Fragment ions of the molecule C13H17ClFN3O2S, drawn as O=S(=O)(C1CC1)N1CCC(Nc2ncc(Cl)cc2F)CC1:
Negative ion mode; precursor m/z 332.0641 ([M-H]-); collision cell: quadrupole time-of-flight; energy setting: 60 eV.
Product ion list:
m=63.963;h=15 "O2S-"
m=79.983;h=2 "H2NO2S-"
m=105.002;h=34 "C3H5O2S-"
m=109.021;h=4 "C5H2FN2-"
m=115.029;h=41 "C7H3N2-"
m=120.012;h=5 "C3H6NO2S-"
m=144.997;h=54 "C5H3ClFN2-"
m=151.007;h=100 "C7H4ClN2-"
m=164.014;h=11
m=171.012;h=24 "C7H5ClFN2-"
m=179.037;h=3 "C9H8ClN2-"
m=228.070;h=10 "C10H12ClFN3-"
Ion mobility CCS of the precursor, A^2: 174.5
